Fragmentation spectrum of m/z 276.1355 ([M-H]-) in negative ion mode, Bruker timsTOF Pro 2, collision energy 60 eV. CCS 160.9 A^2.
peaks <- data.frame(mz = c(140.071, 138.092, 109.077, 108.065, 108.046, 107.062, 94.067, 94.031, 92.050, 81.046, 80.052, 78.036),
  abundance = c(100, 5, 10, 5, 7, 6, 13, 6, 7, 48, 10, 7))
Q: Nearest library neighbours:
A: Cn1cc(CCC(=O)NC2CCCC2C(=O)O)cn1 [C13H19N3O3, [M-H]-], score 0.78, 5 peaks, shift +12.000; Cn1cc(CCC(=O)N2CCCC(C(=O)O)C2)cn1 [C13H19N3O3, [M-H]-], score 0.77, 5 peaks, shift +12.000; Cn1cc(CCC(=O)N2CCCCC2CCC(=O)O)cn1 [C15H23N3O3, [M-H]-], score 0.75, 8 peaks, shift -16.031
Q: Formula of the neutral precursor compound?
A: C14H19N3O3
Q: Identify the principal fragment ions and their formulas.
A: 140.071 C7H10NO2-, 109.077 C6H9N2-, 108.046 C6H6NO-, 94.067 C6H8N-, 92.050 C6H6N-, 81.046 C4H5N2-, 80.052 C5H6N-, 78.036 C5H4N-
Q: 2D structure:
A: Cn1cc(CCC(=O)NC2CC(C(=O)O)C3CC23)cn1
